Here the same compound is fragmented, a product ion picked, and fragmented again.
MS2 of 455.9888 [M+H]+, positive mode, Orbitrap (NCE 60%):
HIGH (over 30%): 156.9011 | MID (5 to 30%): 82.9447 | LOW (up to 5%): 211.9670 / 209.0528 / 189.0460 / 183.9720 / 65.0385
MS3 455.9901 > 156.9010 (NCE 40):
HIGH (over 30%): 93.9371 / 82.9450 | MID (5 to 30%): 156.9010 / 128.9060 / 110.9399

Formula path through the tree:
C16H12Cl3F3N3O3+ -(C13H12F3N3O2)-> C3Cl3O+
Q: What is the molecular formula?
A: C16H11Cl3F3N3O3
Q: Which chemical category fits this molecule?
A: Organoheterocyclic compounds > Azoles > Pyrazoles
Q: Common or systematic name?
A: Pyr3
Q: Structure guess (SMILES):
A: CCOC(=O)c1cnn(-c2ccc(NC(=O)C(Cl)=C(Cl)Cl)cc2)c1C(F)(F)F
